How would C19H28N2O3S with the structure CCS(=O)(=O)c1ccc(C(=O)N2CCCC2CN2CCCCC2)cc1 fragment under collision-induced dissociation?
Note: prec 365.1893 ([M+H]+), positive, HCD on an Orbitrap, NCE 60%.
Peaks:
121.028   73
168.996   5 C7H5O3S+
187.099   100 C12H13NO+
197.027   71 C9H9O3S+
203.094   4
219.089   5
252.069   36 C12H14NO3S+
280.101   37 C14H18NO3S+
